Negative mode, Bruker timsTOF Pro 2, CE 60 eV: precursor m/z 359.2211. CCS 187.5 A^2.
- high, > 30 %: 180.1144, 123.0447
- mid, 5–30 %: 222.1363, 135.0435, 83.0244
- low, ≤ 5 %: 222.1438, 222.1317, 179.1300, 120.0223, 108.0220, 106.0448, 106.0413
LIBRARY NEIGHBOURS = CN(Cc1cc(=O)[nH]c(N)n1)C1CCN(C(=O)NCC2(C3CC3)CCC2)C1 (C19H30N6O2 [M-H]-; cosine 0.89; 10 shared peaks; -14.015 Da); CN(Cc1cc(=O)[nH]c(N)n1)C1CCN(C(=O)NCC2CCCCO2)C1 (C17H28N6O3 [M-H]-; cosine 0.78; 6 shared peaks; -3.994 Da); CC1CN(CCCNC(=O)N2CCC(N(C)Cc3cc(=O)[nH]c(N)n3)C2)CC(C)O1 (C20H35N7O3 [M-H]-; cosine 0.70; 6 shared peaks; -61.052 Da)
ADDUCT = [M-H]-
FORMULA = C18H28N6O2
PRECURSOR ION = C18H27N6O2-
GROUPS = tertiary amine; urea; pyrrolidine; pyrimidine
SMILES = CN(Cc1cc(=O)[nH]c(N)n1)C1CCN(C(=O)NC(C2CC2)C2CC2)C1
